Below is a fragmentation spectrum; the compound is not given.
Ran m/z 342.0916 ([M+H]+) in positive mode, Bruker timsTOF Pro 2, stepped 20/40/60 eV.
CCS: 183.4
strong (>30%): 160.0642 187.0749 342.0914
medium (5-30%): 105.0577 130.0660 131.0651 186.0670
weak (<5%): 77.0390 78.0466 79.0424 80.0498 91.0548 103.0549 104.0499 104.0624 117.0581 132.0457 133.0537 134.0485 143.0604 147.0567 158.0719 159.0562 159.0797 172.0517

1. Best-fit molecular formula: C17H15N3O3S
2. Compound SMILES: Cc1ccc(S(=O)(=O)Nc2cccc(-c3ccc(=O)[nH]n3)c2)cc1
3. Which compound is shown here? 4-methyl-N-[3-(6-oxo-1,6-dihydropyridazin-3-yl)phenyl]benzene-1-sulfonamide
